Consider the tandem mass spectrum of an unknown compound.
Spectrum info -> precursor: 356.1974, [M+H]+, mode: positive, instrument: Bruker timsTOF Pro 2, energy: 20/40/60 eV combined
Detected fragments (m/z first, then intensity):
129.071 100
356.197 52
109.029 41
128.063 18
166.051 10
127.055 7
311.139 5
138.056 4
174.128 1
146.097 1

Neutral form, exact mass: 355.1896. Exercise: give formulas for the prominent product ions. 166.051 C8H8NO3+, 129.071 C10H9+, 128.063 C10H8+, 127.055 C10H7+, 109.029 C6H5O2+. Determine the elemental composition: C20H25N3O3. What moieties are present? amide; tertiary amine; benzene ring; furan. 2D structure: Cc1occc1C(=O)NCC(=O)NCC1(N(C)C)Cc2ccccc2C1.
